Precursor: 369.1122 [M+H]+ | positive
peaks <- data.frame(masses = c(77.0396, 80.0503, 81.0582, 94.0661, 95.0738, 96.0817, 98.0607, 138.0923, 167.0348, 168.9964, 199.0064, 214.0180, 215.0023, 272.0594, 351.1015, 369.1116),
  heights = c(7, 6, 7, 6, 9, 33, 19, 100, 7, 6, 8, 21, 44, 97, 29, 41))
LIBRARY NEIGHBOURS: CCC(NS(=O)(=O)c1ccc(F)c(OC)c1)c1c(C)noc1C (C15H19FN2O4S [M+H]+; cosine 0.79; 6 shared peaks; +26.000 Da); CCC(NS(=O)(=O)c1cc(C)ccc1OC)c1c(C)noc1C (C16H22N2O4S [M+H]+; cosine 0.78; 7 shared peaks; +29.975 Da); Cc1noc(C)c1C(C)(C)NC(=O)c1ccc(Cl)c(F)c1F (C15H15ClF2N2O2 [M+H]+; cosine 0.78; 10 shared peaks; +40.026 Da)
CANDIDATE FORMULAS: C16H20N2O6S (+1.9 ppm), C13H19ClF2N4O4 (-3.7 ppm), C12H20N2O11 (-4.9 ppm), C14H23ClFN2O4P (-5.1 ppm); 139 CHNOPSFCl formulas within 10 ppm
FORMULA: C16H20N2O6S
NEUTRAL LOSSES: H2O (water) to 351.1015
SMILES: CCC(NS(=O)(=O)c1ccc(C(=O)O)cc1OC)c1c(C)noc1C
INSTRUMENT: Bruker timsTOF Pro 2
COLLISION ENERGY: stepped 20/40/60 eV
CCS: 186.1
